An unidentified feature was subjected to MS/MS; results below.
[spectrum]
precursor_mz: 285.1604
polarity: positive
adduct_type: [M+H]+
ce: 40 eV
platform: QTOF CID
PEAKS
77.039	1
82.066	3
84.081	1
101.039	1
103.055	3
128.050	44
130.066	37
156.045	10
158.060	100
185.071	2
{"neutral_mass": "284.1525", "precursor_ion": "C17H21N2O2+", "fragments": "158.060 C10H8NO+; 156.045 C10H6NO+; 130.066 C9H8N+; 128.050 C9H6N+", "formula": "C17H20N2O2", "rdbe": "9", "groups": "amide; benzene ring; pyridine; pyrrolidine", "name": "3-[3-(ethoxymethyl)pyrrolidine-1-carbonyl]quinoline", "smiles": "CCOCC1CCN(C(=O)c2cnc3ccccc3c2)C1"}
